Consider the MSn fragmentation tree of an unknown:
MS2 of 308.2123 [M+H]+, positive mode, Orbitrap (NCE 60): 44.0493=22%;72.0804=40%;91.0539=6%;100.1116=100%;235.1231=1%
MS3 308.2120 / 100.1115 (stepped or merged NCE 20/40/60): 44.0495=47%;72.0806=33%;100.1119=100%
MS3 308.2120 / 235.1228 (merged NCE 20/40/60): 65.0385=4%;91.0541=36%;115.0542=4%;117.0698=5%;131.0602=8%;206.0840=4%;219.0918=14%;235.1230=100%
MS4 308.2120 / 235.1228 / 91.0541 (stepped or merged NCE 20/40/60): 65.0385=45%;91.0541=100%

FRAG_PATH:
C20H26N3+, minus C14H12N2 gives C6H14N+
C20H26N3+, minus C4H11N gives C16H15N2+, minus C9H8N2 gives C7H7+
Suggest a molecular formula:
C20H25N3
Best-matching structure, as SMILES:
CCN(CC)CCn1c(Cc2ccccc2)nc2ccccc21
Record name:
RL4C6UA9R2
